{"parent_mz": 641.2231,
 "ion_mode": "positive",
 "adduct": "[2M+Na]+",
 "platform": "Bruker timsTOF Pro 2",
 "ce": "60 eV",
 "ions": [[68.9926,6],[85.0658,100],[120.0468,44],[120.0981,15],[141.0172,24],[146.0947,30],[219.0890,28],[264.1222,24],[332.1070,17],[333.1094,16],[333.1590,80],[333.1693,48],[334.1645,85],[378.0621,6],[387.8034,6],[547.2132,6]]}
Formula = C16H17F2NO3
Smiles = c1cc(F)c(F)c(C(=O)N2C(C(=O)O)CC3CCCCC32)c1
